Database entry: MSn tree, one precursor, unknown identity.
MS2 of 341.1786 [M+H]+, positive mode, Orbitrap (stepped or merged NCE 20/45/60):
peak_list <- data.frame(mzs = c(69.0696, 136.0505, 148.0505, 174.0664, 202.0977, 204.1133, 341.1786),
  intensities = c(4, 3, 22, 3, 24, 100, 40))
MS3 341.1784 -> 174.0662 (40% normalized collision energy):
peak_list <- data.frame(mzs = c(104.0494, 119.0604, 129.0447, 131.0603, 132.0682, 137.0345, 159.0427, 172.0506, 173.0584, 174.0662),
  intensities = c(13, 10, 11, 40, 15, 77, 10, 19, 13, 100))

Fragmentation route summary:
C16H23F2N4O2+ -(C7H15F2NO)-> C9H8N3O+
formula: C16H22F2N4O2
smiles: O=C(Nc1ccc(N2CCCCC2)nc1)N1CCOCC(F)(F)C1
